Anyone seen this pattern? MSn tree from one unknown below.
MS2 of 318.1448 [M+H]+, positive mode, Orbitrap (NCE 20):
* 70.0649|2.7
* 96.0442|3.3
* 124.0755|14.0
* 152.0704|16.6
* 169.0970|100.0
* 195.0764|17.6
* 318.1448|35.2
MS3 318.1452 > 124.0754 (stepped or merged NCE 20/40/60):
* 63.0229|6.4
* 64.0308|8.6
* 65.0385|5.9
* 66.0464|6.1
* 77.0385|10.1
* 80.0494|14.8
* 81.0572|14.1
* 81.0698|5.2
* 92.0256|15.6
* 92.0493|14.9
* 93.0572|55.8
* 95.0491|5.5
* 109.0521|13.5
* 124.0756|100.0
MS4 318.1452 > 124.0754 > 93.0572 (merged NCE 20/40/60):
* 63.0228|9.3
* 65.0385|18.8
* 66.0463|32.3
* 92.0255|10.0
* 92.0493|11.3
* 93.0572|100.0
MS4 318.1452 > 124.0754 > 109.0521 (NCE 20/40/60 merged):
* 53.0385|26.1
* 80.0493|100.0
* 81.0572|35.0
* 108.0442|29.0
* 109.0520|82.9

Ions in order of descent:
C16H20N3O4+ -(C9H10N2O3)-> C7H10NO+ -(CH3O)-> C6H7N+
C16H20N3O4+ -(C9H10N2O3)-> C7H10NO+ -(CH3)-> C6H7NO+
Suggest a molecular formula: C16H19N3O4
Output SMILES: COc1ccc(NC(=O)N2CC(CN3C(=O)CCC3=O)C2)cc1
